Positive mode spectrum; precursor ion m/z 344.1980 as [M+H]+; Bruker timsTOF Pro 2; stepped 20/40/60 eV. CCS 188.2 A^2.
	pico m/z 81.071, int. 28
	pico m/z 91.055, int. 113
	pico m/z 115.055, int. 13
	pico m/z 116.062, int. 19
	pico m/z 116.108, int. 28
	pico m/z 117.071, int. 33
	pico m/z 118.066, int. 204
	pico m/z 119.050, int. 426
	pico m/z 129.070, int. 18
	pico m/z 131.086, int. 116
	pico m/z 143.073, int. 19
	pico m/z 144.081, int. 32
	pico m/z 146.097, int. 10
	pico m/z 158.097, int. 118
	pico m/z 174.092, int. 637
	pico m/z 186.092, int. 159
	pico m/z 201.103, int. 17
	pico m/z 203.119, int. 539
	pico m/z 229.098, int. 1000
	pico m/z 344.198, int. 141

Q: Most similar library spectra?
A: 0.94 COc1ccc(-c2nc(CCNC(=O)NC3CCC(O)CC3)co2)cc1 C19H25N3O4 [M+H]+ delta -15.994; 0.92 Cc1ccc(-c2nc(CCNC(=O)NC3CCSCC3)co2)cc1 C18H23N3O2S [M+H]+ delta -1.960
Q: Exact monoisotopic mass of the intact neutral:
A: 343.1896
Q: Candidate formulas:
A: C16H26FN3O4 (0.0 ppm), C11H27ClFN7O2 (+2.5 ppm), C19H25N3O3 (+3.3 ppm), C17H27F2N3S (+3.9 ppm), C16H27ClFN5 (-9.3 ppm); 39 CHNOPSFCl formulas within 10 ppm
Q: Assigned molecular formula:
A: C19H25N3O3
Q: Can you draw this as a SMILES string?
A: Cc1ccc(-c2nc(CCNC(=O)NC3CCC(O)CC3)co2)cc1
